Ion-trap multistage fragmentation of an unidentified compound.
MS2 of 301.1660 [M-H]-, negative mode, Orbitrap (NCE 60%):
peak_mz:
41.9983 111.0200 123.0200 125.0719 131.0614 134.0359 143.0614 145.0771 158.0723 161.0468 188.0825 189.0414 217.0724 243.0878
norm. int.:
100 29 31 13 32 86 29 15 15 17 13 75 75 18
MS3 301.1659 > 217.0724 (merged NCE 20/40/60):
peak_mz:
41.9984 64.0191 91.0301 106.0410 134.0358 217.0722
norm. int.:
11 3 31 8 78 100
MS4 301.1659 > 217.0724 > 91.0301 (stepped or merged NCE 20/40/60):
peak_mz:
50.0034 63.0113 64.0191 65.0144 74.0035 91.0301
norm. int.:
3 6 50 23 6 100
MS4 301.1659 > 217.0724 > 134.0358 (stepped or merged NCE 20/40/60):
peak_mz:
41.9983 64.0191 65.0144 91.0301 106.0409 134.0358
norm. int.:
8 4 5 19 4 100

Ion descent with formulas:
C16H21N4O2- -(C6H12)-> C10H9N4O2- -(C5H6N2O2)-> C5H3N2-
C16H21N4O2- -(C6H12)-> C10H9N4O2- -(C4H5NO)-> C6H4N3O-
formula: C16H22N4O2
class: Carboxylic acids and derivatives / Amino acids, peptides, and analogues
np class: Alkaloids / Histidine alkaloids
smiles: C1(=O)NC(=Cc2nc[nH]c2C(C)(C)C=C)C(=O)NC1C(C)C
name: Aurantiamine
